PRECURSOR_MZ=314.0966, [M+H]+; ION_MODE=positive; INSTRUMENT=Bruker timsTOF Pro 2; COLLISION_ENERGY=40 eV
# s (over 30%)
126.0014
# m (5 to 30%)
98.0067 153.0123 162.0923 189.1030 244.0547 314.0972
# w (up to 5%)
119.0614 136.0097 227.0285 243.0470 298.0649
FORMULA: C16H15N3O2S
SMILES: CC(C)C(=O)Nc1ccc(Oc2ncnc3ccsc23)cc1
